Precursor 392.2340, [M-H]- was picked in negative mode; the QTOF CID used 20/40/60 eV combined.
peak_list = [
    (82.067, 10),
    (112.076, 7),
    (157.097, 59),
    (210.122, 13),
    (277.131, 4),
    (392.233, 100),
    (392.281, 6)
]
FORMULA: C24H31N3O2
SMILES: C1C(NC(=O)N2CCCC2CCO)C(c2ccccc2)CN1Cc1ccccc1
NAME: N-[(3S,4R)-1-benzyl-4-phenylpyrrolidin-3-yl]-2-(2-hydroxyethyl)pyrrolidine-1-carboxamide
